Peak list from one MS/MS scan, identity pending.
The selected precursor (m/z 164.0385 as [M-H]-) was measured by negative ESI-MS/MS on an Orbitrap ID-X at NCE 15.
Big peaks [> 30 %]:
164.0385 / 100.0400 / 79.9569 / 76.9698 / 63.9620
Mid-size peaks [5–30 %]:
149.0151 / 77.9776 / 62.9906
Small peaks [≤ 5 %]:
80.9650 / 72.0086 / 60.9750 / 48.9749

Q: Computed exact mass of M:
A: 165.0460
Q: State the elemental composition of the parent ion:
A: C5H10NO3S-
Q: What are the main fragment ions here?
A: 149.0151 C4H7NO3S-, 100.0400 C4H6NO2-, 79.9569 O3S-, 72.0086 C2H2NO2-, 62.9906 CH3OS-, 60.9750 CHOS-, 48.9749 HOS-
Q: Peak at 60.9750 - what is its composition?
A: CHOS-
Q: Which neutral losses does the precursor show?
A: CH3 (a methyl radical) to 149.0151
Q: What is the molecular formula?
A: C5H11NO3S
Q: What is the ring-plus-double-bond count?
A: 1
Q: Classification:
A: Organic acids and derivatives > Carboxylic acids and derivatives > Amino acids, peptides, and analogues
Q: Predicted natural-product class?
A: Amino acids and Peptides > Small peptides
Q: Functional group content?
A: carboxylic acid; primary amine
Q: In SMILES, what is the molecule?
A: C(C[S+](C)[O-])C(N)C(=O)O
